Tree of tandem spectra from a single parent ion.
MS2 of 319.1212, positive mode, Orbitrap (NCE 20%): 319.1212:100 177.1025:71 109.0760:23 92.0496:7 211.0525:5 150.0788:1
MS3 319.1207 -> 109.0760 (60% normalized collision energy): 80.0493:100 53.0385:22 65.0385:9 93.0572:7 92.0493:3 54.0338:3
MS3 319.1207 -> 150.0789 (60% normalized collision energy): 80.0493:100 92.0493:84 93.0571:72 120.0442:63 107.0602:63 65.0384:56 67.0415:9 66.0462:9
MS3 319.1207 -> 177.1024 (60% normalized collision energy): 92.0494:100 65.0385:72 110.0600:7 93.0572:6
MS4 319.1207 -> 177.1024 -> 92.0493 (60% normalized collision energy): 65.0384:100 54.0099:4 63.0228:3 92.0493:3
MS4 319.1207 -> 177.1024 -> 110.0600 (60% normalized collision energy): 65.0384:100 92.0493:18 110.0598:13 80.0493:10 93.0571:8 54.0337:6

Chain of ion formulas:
C17H20ClN2O2+ -(C11H11ClO2)-> C6H9N2+
C17H20ClN2O2+ -(C9H10ClO)-> C8H10N2O+
C17H20ClN2O2+ -(C7H7ClO)-> C10H13N2O+ -(C4H7NO)-> C6H6N+
Adduct: [M+H]+
Formula: C17H19ClN2O2
Smiles: Cc1cc(Cl)ccc1OCCCC(=O)NCc1cccnc1
